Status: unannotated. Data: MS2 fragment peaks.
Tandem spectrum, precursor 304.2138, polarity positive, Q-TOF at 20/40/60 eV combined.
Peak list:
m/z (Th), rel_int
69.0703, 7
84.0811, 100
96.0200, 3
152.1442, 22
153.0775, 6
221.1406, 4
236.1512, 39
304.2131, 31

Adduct [M+H]+ -> M = 304.2138 - 1.0073 = 303.2065 Da
8 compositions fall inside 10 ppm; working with C16H25N5O (+2.0 ppm; RDBE 7).
The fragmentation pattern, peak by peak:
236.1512 C11H18N5O+, loss of C5H8
221.1406 C11H17N4O+, loss of C5H9N
153.0775 C6H9N4O+, loss of C10H17N
84.0811 C5H10N+, loss of C11H16N4O; tetrahydropyridinium (piperidine type)
69.0703 C5H9+, loss of C11H17N5O
Assign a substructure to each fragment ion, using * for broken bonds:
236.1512 *N(C(=O)c1ncn(C2CCCNC2)n1)C1CC1
221.1406 *n1cnc(C(=O)N(C2CC2)C(C)C2CC2)n1
153.0775 *N(C(=O)c1ncn(*)n1)C1CC1
84.0811 *C1CCCNC1
Verdict: CC(C1CC1)N(C(=O)c1ncn(C2CCCNC2)n1)C1CC1 (formula C16H25N5O).
